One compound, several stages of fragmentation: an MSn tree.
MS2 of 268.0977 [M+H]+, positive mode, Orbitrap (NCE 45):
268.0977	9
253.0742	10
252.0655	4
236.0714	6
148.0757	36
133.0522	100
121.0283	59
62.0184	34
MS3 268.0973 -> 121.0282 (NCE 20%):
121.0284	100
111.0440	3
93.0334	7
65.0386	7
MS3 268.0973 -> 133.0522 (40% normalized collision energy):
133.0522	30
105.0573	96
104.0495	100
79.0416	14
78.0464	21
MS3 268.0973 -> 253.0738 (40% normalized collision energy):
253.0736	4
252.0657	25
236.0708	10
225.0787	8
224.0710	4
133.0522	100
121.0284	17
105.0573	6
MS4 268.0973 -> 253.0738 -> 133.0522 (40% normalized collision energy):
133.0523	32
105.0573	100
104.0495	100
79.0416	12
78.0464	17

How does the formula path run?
C16H14NO3+ -(CH3)-> C15H11NO3+
Question: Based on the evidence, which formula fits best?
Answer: C16H13NO3
Question: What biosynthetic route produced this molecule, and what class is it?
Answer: Shikimates and Phenylpropanoids / Flavonoids
Question: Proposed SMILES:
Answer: COc1cccc(-c2cc(=O)c3ccccc3o2)c1N
Question: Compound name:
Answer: 2-(2-amino-3-methoxyphenyl)-4H-1-benzopyran-4-one
